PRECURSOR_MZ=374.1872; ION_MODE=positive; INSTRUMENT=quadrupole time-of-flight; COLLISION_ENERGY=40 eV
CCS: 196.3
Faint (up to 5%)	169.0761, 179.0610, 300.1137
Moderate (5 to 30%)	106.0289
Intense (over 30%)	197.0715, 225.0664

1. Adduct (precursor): [M+H]+
2. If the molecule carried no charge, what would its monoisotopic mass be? 373.1790
3. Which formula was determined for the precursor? C23H24N3O2+
4. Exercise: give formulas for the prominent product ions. 225.0664 C13H9N2O2+, 197.0715 C12H9N2O+, 169.0761 C11H9N2+, 106.0289 C6H4NO+
5. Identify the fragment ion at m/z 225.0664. C13H9N2O2+
6. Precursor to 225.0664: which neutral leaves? C10H15N
7. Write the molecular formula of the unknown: C23H23N3O2
8. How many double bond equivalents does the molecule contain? 14
9. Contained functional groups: amide; benzene ring; pyridine
10. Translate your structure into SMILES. CCCCN(C(=O)c1cccc(NC(=O)c2ccncc2)c1)c1ccccc1
